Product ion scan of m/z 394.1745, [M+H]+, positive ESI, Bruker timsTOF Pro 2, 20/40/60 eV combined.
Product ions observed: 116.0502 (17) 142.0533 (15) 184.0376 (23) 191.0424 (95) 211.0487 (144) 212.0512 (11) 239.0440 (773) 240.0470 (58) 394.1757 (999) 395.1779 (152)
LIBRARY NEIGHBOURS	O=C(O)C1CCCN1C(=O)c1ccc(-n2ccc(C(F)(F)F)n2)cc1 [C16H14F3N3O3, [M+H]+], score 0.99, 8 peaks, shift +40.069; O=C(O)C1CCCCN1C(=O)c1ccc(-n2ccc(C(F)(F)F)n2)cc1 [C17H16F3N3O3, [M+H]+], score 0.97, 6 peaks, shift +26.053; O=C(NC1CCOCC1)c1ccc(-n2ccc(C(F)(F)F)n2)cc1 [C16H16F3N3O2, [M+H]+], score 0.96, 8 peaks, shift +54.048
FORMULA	C20H22F3N3O2
PRECURSOR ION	C20H23F3N3O2+
FRAGMENTS	239.0440 C11H6F3N2O+; 211.0487 C10H6F3N2+
SMILES	O=C(c1ccc(-n2ccc(C(F)(F)F)n2)cc1)N1CCC2(CCOCC2)CC1
NAME	9-{4-[3-(trifluoromethyl)-1H-pyrazol-1-yl]benzoyl}-3-oxa-9-azaspiro[5.5]undecane
